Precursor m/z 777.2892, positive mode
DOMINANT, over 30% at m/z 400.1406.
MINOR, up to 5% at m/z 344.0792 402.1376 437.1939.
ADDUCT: [2M+Na]+
FORMULA: C19H24ClN3O3
PRECURSOR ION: C38H48Cl2N6NaO6+
INSTRUMENT: Bruker timsTOF Pro 2
COLLISION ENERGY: stepped 20/40/60 eV
CCS: 262.2
